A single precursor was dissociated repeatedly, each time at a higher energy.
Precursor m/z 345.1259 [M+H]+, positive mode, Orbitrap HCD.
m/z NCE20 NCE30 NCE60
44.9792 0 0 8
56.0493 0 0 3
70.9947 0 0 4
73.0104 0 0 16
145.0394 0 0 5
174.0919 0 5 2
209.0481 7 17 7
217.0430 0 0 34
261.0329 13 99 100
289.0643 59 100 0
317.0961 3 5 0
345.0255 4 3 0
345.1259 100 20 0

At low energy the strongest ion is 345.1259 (C18H21N2O3S+), but at high energy 261.0329 (C12H9N2O3S+) outgrows it.
1. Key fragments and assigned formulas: 289.0643 C14H13N2O3S+, 261.0329 C12H9N2O3S+, 217.0430 C11H9N2OS+
2. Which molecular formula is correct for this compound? C18H20N2O3S
3. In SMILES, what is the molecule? CCCCOc1ccc(-c2nc(C)c(C(=O)OCC)s2)cc1C#N
4. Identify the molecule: ethyl 2-(4-butoxy-3-cyanophenyl)-4-methylthiazole-5-carboxylate
